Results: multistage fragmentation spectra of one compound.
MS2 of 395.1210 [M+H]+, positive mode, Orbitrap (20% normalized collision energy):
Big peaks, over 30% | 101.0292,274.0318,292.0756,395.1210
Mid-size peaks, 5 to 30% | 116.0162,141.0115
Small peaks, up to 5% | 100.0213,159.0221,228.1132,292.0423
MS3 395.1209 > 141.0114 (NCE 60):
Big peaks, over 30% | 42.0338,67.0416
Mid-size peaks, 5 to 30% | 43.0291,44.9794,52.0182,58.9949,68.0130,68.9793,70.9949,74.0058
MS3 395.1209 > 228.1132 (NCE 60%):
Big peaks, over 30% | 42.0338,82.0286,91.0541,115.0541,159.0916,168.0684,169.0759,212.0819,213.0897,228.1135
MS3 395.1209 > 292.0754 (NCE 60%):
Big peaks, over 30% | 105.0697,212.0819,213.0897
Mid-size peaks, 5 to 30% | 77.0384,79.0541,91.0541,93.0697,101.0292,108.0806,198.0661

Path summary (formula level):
C17H23N4O3S2+ -(C4H9NO2S2)-> C13H14N3O+
C17H23N4O3S2+ -(C4H9NS)-> C13H14N3O3S+
Elemental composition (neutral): C17H22N4O3S2
Structure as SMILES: Cc1cc(C)cc(NC(=O)c2cn(C)nc2S(=O)(=O)N2CCSCC2)c1
Identify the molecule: N-(3,5-DIMETHYLPHENYL)-1-METHYL-3-(THIOMORPHOLINE-4-SULFONYL)-1H-PYRAZOLE-4-CARBOXAMIDE
